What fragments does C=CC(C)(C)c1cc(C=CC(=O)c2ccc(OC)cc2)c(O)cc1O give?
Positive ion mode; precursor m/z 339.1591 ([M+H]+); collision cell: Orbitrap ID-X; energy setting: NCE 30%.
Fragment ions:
121.0281:100[C7H5O2+] 339.1595:21[C21H23O4+] 297.1489:18[C19H21O3+] 271.0968:13[C16H15O4+] 229.0861:11[C14H13O3+] 245.1173:10 69.0696:5[C5H9+]
